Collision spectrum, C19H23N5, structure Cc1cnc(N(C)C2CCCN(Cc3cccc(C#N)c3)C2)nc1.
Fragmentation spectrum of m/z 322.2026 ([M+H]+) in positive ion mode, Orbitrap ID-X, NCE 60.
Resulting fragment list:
mz[116.0491]=100 C8H6N+, mz[199.1229]=14 C13H15N2+, mz[55.0539]=5 C4H7+, mz[148.0866]=5 C8H10N3+, mz[82.0647]=3 C5H8N+
